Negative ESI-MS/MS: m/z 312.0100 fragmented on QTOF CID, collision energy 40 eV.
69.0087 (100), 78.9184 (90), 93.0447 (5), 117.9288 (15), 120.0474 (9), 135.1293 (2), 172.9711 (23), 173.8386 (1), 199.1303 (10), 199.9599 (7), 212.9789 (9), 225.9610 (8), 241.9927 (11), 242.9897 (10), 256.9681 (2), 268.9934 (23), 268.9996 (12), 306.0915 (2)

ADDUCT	[M-H]-
FORMULA	C10H12BrN5O2
DIAGNOSTIC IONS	78.9184 = bromide
SMILES	CCc1n[nH]c(C(=O)N(C)Cc2ncon2)c1Br
